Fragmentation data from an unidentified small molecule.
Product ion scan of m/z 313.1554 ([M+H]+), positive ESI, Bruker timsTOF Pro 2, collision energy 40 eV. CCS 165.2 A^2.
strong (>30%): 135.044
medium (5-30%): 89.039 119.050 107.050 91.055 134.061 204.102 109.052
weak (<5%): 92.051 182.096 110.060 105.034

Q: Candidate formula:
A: C18H20N2O3
Q: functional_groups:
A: amide, alcohol, benzene ring, pyridine, pyrrolidine
Q: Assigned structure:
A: c1(CO)cccc(C(=O)N2CCC(OCc3ccncc3)C2)c1
